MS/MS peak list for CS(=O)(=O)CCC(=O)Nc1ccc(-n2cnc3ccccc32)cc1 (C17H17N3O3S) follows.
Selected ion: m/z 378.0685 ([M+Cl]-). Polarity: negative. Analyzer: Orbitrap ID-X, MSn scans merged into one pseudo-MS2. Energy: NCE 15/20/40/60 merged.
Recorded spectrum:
| m/z | I |
| ----- | ----- |
| 342.0917 | 999 |
| 78.9856 | 509 |
| 132.9965 | 298 |
| 63.9620 | 296 |
| 262.0984 | 96 |
| 208.0876 | 42 |
| 69.0344 | 39 |
| 378.0691 | 20 |
